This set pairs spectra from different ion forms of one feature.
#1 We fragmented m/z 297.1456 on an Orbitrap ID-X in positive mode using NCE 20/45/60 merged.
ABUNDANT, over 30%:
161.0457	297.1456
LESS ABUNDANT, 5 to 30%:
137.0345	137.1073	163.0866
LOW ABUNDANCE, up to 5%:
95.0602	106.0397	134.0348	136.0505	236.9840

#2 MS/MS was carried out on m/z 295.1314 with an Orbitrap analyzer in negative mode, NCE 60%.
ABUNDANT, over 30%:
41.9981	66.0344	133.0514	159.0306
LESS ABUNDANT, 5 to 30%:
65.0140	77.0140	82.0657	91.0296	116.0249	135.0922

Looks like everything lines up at 296.1383 from 297.1456 as [M+H]+, 296.1387 from 295.1314 as [M-H]- neutral.
1. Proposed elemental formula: C15H16N6O
2. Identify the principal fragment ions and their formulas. from the [M+H]+ precursor, 163.0866 C9H11N2O+, 161.0457 C7H5N4O+, 137.1073 C8H13N2+, 134.0348 C6H4N3O+, 95.0602 C5H7N2+
3. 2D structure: Cn1nc2c(c1C(=O)Nc1ccc3ncnn3c1)CCCC2
